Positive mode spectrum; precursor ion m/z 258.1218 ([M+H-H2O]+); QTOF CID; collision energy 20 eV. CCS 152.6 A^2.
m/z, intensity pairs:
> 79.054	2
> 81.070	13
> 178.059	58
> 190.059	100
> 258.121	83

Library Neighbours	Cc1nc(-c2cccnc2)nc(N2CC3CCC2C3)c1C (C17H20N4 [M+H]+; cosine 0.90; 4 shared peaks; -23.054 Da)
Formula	C12H16F3N3O
Fragments	190.059 C7H7F3N3+; 178.059 C6H7F3N3+; 81.070 C6H9+
Smiles	C(F)(F)(F)c1cc(C)nc(NCC2(CO)CCC2)n1
Name	[1-({[4-methyl-6-(trifluoromethyl)pyrimidin-2-yl]amino}methyl)cyclobutyl]methanol
